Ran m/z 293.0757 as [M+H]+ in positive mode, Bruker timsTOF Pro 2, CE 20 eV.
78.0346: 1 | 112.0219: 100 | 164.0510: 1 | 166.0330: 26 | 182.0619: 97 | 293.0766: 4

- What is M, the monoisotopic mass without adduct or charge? 292.0682
- What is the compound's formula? C14H13FN2O2S
- Elucidated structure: O=C(CCSc1ccccn1)Nc1ccc(O)cc1F
